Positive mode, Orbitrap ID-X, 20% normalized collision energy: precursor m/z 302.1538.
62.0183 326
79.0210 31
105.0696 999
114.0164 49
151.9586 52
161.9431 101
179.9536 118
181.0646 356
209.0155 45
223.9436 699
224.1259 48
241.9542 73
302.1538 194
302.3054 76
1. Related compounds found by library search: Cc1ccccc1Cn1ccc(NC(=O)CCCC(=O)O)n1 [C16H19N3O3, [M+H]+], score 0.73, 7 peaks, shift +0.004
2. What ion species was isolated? [M+H]+
3. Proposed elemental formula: C21H19NO
